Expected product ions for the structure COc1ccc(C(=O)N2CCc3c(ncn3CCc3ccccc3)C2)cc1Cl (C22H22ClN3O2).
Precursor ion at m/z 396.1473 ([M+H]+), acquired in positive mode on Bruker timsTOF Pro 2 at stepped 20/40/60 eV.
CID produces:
169.006 100 C8H6ClO2+
396.149 95 C22H23ClN3O2+
105.071 26 C8H9+
77.040 8 C6H5+
141.011 6 C7H6ClO+
79.055 4 C6H7+
125.987 4
111.000 4 C6H4Cl+
103.055 4 C8H7+
199.124 3
